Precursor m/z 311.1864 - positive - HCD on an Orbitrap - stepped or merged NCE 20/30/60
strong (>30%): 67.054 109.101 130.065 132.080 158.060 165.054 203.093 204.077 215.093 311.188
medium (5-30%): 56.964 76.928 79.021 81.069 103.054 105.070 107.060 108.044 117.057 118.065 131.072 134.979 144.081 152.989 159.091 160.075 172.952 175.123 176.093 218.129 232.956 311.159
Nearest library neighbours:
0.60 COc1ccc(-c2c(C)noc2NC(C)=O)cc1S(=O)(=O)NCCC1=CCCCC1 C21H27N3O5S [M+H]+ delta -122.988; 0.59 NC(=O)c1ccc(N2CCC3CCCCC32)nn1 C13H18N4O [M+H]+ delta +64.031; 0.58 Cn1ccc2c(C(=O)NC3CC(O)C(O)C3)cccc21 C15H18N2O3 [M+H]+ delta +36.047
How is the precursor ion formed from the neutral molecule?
[M+H]+
Molecular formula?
C18H22N4O
Which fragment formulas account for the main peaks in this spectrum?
215.093 C11H11N4O+; 132.080 C9H10N+; 67.054 C5H7+
Which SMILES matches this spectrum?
Cc1ccc(-n2cc(C(=O)NCCC3=CCCCC3)nn2)cc1
Q: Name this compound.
N-[2-(cyclohex-1-en-1-yl)ethyl]-1-(4-methylphenyl)-1H-1,2,3-triazole-4-carboxamide
